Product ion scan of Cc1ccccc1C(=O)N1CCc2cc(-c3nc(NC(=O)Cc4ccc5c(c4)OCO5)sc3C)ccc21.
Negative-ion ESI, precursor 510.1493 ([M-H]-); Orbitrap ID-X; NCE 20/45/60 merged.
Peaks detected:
BIG PEAKS (> 30 %):
510.1472 [C29H24N3O4S-]
MID-SIZE PEAKS (5–30 %):
107.0498 [C7H7O-], 133.0292 [C8H5O2-], 161.0236, 203.0455, 226.0321 [C13H8NOS-], 321.1058 [C19H17N2OS-], 336.9943, 348.1158, 348.1194
SMALL PEAKS (≤ 5 %):
94.9804, 261.1024
